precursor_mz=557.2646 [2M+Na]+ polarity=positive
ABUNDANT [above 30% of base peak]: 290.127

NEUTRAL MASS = 267.1372
FORMULA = C16H17N3O
FRAGMENTS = 290.127 C16H17N3NaO+
INSTRUMENT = Bruker timsTOF Pro 2
COLLISION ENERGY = 40 eV
CCS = 232.9
